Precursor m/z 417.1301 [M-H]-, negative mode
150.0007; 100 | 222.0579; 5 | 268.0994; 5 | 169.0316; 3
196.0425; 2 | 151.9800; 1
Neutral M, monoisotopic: 418.1385
Anyone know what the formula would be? C21H26N2O3S2
Assigned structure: CCOC(=O)c1c(NC(=S)NCc2ccccc2)sc2c1CC(C)(CC)OC2
Which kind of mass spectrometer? Orbitrap ID-X
Energy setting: 30% (normalized)
